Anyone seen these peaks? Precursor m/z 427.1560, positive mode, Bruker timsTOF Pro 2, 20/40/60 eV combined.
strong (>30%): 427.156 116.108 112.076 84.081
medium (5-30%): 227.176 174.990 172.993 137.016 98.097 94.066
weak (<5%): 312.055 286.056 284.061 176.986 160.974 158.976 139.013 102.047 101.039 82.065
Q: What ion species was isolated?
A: [M+H]+
Q: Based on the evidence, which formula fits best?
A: C21H28Cl2N2O3
Q: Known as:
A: 3-(2,3-dichlorophenyl)-1-[4-(2,6-dimethylmorpholine-4-carbonyl)piperidin-1-yl]propan-1-one
Q: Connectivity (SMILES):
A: CC1CN(C(=O)C2CCN(C(=O)CCc3cccc(Cl)c3Cl)CC2)CC(C)O1
